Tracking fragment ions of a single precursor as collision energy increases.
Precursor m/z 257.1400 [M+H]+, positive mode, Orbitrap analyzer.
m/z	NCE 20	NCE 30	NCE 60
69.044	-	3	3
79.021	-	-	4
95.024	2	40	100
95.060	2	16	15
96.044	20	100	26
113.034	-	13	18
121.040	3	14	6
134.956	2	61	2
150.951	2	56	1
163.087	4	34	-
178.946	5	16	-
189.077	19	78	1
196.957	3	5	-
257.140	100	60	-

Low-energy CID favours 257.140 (C14H17N4O+), whereas high-energy CID favours 95.024 (C4H3N2O+).
- Fragment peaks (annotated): 189.077 C9H9N4O+; 163.087 C9H11N2O+; 121.040 C6H5N2O+; 95.060 C5H7N2+; 95.024 C4H3N2O+
- What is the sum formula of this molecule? C14H16N4O
- Structure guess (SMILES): O=C(Nc1ccncc1)c1ccnn1C1CCCC1
